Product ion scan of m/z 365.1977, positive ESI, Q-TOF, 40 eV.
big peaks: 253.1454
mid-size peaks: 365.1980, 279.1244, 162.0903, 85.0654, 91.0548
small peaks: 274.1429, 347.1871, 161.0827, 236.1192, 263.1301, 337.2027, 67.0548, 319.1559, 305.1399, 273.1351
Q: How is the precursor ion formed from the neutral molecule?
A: [M+H]+
Q: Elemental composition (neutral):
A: C21H24N4O2
Q: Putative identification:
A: N-{7-benzyl-5,6-dimethyl-7H-pyrrolo[2,3-d]pyrimidin-4-yl}oxane-2-carboxamide
Q: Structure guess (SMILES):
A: O=C(Nc1ncnc2c1c(C)c(C)n2Cc1ccccc1)C1CCCCO1
